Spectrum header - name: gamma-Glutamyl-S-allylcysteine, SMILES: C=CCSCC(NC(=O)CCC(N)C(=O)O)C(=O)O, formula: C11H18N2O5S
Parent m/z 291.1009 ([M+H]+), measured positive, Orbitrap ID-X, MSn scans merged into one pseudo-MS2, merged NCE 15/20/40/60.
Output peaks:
291.101 / 18; 274.075 / 5; 228.069 / 5;
162.058 / 38; 145.032 / 100; 130.050 / 9;
84.044 / 50; 73.010 / 70; 58.995 / 5;
56.049 / 5; 44.979 / 23; 41.039 / 30
